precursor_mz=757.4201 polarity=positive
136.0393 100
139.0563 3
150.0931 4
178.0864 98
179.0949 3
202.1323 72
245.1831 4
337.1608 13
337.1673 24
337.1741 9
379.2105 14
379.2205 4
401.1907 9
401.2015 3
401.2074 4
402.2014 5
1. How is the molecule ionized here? [2M+H]+
2. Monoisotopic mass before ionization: 378.2056
3. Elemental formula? C22H26N4O2
4. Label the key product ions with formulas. 202.1323 C12H16N3+, 178.0864 C10H12NO2+, 136.0393 C7H6NO2+
5. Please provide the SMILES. CCCOc1nc(C)ccc1C(=O)N1CCC(c2c[nH]c3ncccc23)CC1
6. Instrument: Bruker timsTOF Pro 2
7. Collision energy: 60 eV
8. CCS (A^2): 287.1
